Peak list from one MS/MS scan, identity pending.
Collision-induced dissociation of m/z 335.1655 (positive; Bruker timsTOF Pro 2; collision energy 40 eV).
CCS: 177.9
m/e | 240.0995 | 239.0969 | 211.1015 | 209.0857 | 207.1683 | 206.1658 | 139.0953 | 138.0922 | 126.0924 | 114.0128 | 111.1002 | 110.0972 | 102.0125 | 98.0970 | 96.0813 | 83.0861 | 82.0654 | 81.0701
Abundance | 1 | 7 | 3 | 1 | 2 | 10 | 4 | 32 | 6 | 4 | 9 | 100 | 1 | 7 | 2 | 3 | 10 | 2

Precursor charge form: [M+H]+
What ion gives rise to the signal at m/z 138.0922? C8H12NO+
Formula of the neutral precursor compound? C15H22N6OS
Candidate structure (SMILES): Cc1cc(C)n(CC2CCCCN2CC(=O)Nc2nncs2)n1
